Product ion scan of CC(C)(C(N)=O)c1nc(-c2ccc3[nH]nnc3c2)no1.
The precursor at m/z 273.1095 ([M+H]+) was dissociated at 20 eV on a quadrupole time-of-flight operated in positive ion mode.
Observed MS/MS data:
DOMINANT: 86.061 [C4H8NO+]; 160.063 [C7H6N5+]; 186.042 [C8H4N5O+]; 200.094 [C10H10N5+]
INTERMEDIATE: 114.055; 273.109 [C12H13N6O2+]
MINOR: 172.087; 228.089 [C11H10N5O+]
